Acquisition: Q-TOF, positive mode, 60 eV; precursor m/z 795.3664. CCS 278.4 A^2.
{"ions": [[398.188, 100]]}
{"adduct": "[2M+H]+", "formula": "C22H24FN3O3", "precursor_ion": "C44H49F2N6O6+", "smiles": "COCC1(C(=O)Nc2ccc3[nH]c(Cc4ccc(F)cc4)nc3c2)CCOCC1"}
